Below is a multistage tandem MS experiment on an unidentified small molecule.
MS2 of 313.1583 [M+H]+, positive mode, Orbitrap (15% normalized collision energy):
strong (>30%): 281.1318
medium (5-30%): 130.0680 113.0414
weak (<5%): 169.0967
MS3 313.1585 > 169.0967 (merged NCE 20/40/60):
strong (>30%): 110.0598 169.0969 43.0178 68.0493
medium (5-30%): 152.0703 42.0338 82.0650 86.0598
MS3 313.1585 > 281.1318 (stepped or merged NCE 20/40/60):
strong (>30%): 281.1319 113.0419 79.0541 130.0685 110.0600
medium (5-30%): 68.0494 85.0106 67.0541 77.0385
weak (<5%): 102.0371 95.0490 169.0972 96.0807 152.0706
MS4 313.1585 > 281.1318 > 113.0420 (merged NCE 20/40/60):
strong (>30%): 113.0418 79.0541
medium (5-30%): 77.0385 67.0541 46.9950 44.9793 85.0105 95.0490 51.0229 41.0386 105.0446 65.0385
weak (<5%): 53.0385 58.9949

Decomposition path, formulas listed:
C15H25N2O3S+ -(C7H12OS)-> C8H13N2O2+
C15H25N2O3S+ -(CH4O)-> C14H21N2O2S+ -(C8H12N2O2)-> C6H9S+
FORMULA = C15H24N2O3S
NAME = 3-(3,5-Dimethyl-1,2-oxazol-4-yl)-N-[(4-methoxythian-4-yl)methyl]propanamide
SMILES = COC1(CNC(=O)CCc2c(C)noc2C)CCSCC1
